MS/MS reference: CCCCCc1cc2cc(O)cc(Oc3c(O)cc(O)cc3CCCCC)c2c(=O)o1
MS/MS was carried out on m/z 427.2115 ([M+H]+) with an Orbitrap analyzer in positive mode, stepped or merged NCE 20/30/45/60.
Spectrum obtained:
mz,intensity,formula
67.0541,43,C5H7+
81.0698,51,C6H9+
95.0855,67,C7H11+
123.0441,80,C7H7O2+
150.0314,535,C8H6O3+
163.0393,66,C9H7O3+
192.0420,237,C10H8O4+
212.0837,45,C14H12O2+
215.0709,81,C13H11O3+
230.0941,66,C14H14O3+
248.1045,179,C14H16O4+
249.1124,120,C14H17O4+
261.1125,65,
339.1230,53,C20H19O5+
357.1334,154,C20H21O6+
427.2122,999,C25H31O6+
